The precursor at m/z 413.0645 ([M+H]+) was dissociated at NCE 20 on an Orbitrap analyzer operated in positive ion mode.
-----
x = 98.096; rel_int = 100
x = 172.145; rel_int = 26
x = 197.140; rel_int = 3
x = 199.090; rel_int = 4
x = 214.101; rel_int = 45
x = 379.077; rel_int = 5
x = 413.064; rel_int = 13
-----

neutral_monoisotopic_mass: 412.0569. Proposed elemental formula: C16H21BrN4O2S. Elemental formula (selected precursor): C16H22BrN4O2S+. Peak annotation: 214.101 C9H16N3OS+; 199.090 C9H15N2OS+; 172.145 C8H18N3O+; 98.096 C6H12N+. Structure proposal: O=C(CCN1CCCCC1)NNC(=S)NC(=O)c1ccc(Br)cc1.
